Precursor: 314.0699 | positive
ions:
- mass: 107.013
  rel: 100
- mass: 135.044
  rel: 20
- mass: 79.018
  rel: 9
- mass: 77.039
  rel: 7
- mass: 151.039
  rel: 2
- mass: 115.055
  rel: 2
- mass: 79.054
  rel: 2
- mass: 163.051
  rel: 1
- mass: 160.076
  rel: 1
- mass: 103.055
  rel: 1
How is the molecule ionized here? [M+H]+. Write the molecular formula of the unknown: C13H15NO6S. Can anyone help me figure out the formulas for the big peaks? 135.044 C8H7O2+; 107.013 C6H3O2+; 79.018 C5H3O+. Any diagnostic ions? 77.039 = phenyl. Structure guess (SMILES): C1CC(C(=O)O)CN1S(=O)(=O)c1ccc2c(c1)OCCO2. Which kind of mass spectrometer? Bruker timsTOF Pro 2. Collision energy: 60 eV. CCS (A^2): 164.4.
